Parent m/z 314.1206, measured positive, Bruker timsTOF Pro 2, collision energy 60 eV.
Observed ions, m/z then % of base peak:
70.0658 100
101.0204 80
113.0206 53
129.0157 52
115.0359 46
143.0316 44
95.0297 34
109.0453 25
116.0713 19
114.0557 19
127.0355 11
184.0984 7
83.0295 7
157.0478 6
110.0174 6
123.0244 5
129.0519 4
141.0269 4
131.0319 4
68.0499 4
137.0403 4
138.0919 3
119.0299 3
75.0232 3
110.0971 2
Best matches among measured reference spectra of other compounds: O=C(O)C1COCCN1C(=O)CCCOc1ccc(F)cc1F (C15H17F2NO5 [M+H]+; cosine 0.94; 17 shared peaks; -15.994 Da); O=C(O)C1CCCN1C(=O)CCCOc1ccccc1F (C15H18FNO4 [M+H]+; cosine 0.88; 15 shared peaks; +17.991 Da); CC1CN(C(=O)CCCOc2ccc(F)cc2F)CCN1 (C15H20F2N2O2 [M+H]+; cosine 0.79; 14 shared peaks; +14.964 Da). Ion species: [M+H]+. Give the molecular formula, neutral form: C15H17F2NO4. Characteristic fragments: 109.0453 = fluorobenzyl; 70.0658 = pyrrolinium (proline/pyrrolidine immonium). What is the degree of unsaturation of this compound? 7. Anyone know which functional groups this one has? carboxylic acid, amide, benzene ring, pyrrolidine, aryl fluoride. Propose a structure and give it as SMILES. O=C(O)C1CCCN1C(=O)CCCOc1ccc(F)cc1F.
